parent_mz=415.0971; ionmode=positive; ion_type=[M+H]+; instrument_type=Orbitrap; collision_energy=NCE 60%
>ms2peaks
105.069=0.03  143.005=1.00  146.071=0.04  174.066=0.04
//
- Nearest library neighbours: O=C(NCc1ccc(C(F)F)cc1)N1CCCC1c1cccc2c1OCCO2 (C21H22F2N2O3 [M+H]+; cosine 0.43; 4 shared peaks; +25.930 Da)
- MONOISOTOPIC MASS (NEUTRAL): 414.0895
- Formula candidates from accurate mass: C20H16ClFN4O3 (+0.8 ppm), C17H20Cl2F4N2O (+2.3 ppm), C11H20FN6O6PS (+2.8 ppm), C13H18F3N4O6P (-4.3 ppm), C17H22ClF3O4S (+4.5 ppm); 125 CHNOPSFCl formulas within 5 ppm
- Which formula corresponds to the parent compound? C20H16ClFN4O3
- Key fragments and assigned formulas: 143.005 C7H5ClF+
- Structure, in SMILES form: CCOc1ccc(-n2ccn3c(=O)n(Cc4c(F)cccc4Cl)nc3c2=O)cc1
